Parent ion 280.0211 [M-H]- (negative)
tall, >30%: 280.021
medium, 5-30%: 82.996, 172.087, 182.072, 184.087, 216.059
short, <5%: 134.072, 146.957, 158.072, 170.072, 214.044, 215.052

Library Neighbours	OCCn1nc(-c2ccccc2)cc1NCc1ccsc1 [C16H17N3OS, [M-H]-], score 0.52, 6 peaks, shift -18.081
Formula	C11H11N3O2S2
Precursor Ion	C11H10N3O2S2-
Fragments	146.957 C4H3O2S2-; 134.072 C7H8N3-; 82.996 C4H3S-
Smiles	O=S(=O)(Nc1cnc(C2CC2)nc1)c1ccsc1
Instrument	Orbitrap ID-X
Collision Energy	merged NCE 20/45/60
